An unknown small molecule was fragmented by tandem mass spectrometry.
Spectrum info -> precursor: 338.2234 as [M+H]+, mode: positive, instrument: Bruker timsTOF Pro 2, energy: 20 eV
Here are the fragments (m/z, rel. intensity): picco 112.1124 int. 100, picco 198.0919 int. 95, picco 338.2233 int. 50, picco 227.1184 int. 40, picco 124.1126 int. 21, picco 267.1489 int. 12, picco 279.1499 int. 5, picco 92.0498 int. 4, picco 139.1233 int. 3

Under [M+H]+, neutral M equals 338.2234 - 1.0073 = 337.2161 Da.
17 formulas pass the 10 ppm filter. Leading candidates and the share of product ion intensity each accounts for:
C13H29ClFN7 +1.3 ppm, 94%
C21H27N3O +2.1 ppm, 96%
C11H25F2N9O +3.3 ppm, 99%
C14H24FN9 +6.7 ppm, 50%
Parsimony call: C21H27N3O (+2.1 ppm, RDBE 10) beats C11H25F2N9O, which covers the fragments equally but needs more heteroatom kinds.
Explaining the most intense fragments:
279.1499 C18H19N2O+, loss of C3H9N
267.1489 C17H19N2O+, loss of C4H9N
227.1184 C14H15N2O+, loss of C7H13N
198.0919 C13H12NO+, loss of C8H16N2
124.1126 C8H14N+, loss of C13H14N2O
112.1124 C7H14N+, loss of C14H14N2O
92.0498 C6H6N+, loss of C15H22N2O
Which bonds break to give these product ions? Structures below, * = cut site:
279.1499 *CCC(C*)CNCc1ccccc1OCc1cccnc1
227.1184 *CNCc1ccccc1OCc1cccnc1
198.0919 *Cc1ccccc1OCc1cccnc1
124.1126 *CC1CCN(C2CC2)C1
Match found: C21H27N3O / c1cncc(COc2ccccc2CNCC2CCN(C3CC3)C2)c1
